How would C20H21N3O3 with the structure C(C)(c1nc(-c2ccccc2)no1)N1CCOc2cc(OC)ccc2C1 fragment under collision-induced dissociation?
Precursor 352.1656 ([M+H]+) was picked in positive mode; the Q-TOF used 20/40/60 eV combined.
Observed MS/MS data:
(70.0674 10) [C4H8N+]
(105.0715 7) [C8H9+]
(135.0829 6) [C9H11O+]
(137.0575 9)
(148.0541 8) [C9H8O2+]
(163.0752 6)
(206.1188 100) [C12H16NO2+]
(216.1175 7)
CCS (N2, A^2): 258.8
